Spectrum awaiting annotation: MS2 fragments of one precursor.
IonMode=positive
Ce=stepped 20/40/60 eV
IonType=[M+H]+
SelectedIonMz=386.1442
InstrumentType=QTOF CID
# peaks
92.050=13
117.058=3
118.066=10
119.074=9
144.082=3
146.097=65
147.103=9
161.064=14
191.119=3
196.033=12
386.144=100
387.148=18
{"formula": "C21H21ClFN3O", "name": "N-[2-(5-chloro-6-fluoro-1H-indol-3-yl)ethyl]-1-(pyridin-3-yl)cyclopentane-1-carboxamide", "smiles": "C(Cc1c[nH]c2cc(F)c(Cl)cc12)NC(=O)C1(c2cccnc2)CCCC1"}
